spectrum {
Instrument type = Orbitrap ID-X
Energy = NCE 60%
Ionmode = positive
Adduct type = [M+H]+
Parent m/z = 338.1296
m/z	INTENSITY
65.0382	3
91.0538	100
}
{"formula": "C19H16FN3O2", "diagnostic_ions": "91.0538 = benzyl/tropylium", "groups": "amide; benzene ring; aryl fluoride", "smiles": "CN(C(=O)c1ccc(=O)n(Cc2ccccc2)n1)c1ccc(F)cc1"}
